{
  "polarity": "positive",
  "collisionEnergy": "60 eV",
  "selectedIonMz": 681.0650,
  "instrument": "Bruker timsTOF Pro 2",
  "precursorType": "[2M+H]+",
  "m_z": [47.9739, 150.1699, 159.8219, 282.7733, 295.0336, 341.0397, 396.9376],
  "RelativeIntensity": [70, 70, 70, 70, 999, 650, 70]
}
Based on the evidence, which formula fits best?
C14H13ClN2O4S
What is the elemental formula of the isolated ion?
C28H27Cl2N4O8S2+
Compound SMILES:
O=C(O)C(Cc1ccccc1)NS(=O)(=O)c1cncc(Cl)c1
